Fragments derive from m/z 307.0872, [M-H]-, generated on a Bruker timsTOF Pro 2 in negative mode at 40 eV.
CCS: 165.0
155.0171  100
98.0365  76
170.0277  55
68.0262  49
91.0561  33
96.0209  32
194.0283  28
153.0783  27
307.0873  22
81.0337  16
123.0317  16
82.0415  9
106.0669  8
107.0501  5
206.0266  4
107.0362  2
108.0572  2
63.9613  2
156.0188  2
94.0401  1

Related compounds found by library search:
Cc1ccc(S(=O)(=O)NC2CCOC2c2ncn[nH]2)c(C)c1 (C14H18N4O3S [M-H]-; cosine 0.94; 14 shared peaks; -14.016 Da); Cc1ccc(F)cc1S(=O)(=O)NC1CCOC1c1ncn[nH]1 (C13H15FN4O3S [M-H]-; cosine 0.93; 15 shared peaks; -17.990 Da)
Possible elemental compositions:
C13H16N4O3S (+0.5 ppm), C9H18F2O9 (+8.4 ppm), C12H19Cl2FN4 (-8.5 ppm); 56 CHNOPSFCl formulas within 10 ppm
Which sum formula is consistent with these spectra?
C13H16N4O3S
Formula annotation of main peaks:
170.0277 C7H8NO2S-; 155.0171 C7H7O2S-; 98.0365 C3H4N3O-; 91.0561 C7H7-; 68.0262 C2H2N3-
Proposed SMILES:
Cc1ccccc1S(=O)(=O)NC1CCOC1c1ncn[nH]1
